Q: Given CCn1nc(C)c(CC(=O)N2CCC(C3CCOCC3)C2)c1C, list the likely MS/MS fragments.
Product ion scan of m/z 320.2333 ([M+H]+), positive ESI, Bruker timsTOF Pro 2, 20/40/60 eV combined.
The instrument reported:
Minor [0-5%]: 68.049 / 82.065 / 123.092. Intermediate [5-30%]: 156.139 / 165.103. Dominant [30-100%]: 109.076 / 137.108 / 320.234.
Collision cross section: 189.5
